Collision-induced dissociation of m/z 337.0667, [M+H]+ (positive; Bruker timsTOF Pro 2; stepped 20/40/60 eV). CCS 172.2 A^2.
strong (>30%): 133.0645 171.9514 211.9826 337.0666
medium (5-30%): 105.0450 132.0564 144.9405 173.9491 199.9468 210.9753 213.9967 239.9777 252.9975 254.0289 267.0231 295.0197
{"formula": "C14H17BrN4O", "neutral_losses": "C3H6 (propene) to 295.0197", "smiles": "C#CCN(C(=O)c1nc(NC(C)C)ncc1Br)C1CC1", "name": "5-bromo-N-cyclopropyl-N-(prop-2-yn-1-yl)-2-[(propan-2-yl)amino]pyrimidine-4-carboxamide"}
